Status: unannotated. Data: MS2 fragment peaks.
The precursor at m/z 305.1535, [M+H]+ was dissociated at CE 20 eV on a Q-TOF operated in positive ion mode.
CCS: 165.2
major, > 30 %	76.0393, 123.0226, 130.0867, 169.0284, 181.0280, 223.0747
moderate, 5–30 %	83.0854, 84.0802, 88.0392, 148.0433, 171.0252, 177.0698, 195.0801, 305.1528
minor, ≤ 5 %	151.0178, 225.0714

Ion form [M+H]+; neutral M computed as 305.1535 - 1.0073 = 304.1462.
Mass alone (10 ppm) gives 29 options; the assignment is C13H24N2O4S, error +1.8 ppm, RDBE 3.
So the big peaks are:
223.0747 C7H15N2O4S+, loss of C6H10
181.0280 C4H9N2O4S+, loss of C9H16
177.0698 C6H13N2O2S+, loss of C7H12O2
148.0433 C5H10NO2S+, loss of C8H15NO2
130.0867 C6H12NO2+, loss of C7H13NO2S
88.0392 C3H6NO2+, loss of C10H19NO2S
84.0802 C5H10N+, loss of C8H15NO4S
83.0854 C6H11+, loss of C7H14N2O4S
76.0393 C2H6NO2+, loss of C11H19NO2S
Explained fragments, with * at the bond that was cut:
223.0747 *N(C)S(=O)(=O)N(CC(=O)O)CC1CC1
181.0280 *CN(CC(=O)O)S(=O)(=O)N(*)C
177.0698 *CN(CC1CC1)S(=O)(=O)N(*)C
148.0433 *CN(CC1CC1)S(*)(=O)=O
In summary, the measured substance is CN(C1CCCCC1)S(=O)(=O)N(CC(=O)O)CC1CC1, of composition C13H24N2O4S.
